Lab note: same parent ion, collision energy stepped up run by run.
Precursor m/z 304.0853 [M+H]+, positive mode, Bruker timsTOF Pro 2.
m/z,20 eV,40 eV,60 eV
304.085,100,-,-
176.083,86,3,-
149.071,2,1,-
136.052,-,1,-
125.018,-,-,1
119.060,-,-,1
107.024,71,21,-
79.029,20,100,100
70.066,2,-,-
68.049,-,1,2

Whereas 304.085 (C15H15ClN3O2+) is the most intense fragment under gentle conditions, 79.029 (C4H3N2+) prevails under harsh ones.
FRAGMENTS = 176.083 C9H10N3O+; 107.024 C5H3N2O+; 79.029 C4H3N2+
FORMULA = C15H14ClN3O2
SMILES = C1C(Oc2cccc(Cl)c2)CCN1C(=O)c1cnccn1
NAME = 2-[3-(3-chlorophenoxy)pyrrolidine-1-carbonyl]pyrazine
